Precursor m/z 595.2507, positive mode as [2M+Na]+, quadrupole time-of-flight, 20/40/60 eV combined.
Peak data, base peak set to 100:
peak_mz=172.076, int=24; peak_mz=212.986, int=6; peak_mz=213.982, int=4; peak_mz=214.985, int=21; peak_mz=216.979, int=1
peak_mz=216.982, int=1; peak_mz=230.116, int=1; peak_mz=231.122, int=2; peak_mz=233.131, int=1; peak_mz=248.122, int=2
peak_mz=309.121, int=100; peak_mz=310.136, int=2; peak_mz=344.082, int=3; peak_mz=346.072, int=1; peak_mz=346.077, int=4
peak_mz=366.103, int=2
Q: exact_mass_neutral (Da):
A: 286.1317
Q: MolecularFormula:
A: C16H18N2O3
Q: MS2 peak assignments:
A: 309.121 C16H18N2NaO3+, 172.076 C11H10NO+
Q: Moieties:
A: carboxylic acid; amide; benzene ring; indole; pyrrolidine
Q: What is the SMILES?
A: CCn1cc(C(=O)N2CCC(C(=O)O)C2)c2ccccc21
